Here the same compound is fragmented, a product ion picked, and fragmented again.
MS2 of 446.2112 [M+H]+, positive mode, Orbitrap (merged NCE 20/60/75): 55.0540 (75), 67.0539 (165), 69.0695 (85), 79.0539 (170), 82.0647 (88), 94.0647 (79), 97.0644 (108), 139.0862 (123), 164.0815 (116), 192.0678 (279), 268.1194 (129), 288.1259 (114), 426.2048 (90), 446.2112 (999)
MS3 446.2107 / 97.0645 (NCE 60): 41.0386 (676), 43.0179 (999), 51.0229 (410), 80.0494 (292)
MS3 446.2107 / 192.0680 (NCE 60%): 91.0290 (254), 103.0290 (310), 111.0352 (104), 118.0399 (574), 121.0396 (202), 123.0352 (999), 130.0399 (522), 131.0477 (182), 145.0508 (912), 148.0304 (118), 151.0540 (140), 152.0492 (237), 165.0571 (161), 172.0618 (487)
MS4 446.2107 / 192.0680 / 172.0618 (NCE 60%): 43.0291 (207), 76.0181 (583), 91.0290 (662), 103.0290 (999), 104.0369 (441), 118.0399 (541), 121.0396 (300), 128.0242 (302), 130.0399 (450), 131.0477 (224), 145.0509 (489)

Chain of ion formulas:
C21H26F2N7O2+, minus C15H17F2N7O gives C6H9O+
1. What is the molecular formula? C21H25F2N7O2
2. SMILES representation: Nc1cc(C(F)F)c(-c2nc(N3C4CCC3COC4)nc(N3C4CCC3COC4)n2)cn1
